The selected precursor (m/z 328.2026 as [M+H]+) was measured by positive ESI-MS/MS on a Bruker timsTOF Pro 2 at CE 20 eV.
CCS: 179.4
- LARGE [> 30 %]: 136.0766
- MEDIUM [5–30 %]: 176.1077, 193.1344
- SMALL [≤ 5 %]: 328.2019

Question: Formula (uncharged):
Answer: C19H25N3O2
Question: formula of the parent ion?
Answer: C19H26N3O2+
Question: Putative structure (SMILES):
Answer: CCCNC(=O)c1cccc(CNC2CCCc3oc(C)nc32)c1
